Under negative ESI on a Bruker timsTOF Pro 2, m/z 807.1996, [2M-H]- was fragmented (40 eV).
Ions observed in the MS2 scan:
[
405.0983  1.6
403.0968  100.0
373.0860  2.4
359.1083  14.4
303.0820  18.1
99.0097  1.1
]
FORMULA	C19H20N2O6S
FRAGMENTS	403.0968 C19H19N2O6S-
SMILES	CCOc1cccc(NS(=O)(=O)c2ccc(N3CC(C(=O)O)CC3=O)cc2)c1
